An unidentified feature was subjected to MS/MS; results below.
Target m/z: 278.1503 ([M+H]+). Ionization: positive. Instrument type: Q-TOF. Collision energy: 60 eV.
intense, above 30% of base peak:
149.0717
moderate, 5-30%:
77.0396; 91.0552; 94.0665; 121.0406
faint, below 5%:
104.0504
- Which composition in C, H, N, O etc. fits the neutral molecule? C14H19N3O3
- Canonical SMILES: O=C(NC1CCC(C(=O)O)C1)c1n[nH]c2c1CCCC2
